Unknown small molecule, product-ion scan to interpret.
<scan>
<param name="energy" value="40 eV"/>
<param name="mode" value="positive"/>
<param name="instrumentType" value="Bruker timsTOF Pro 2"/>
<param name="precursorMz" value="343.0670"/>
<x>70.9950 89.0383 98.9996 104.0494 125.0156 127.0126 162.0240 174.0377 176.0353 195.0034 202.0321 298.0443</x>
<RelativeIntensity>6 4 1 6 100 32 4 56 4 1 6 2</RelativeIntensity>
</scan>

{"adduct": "[M+H]+", "formula": "C18H15ClN2OS", "smiles": "O=C(Cc1csc(-c2ccccc2)n1)NCc1ccc(Cl)cc1"}
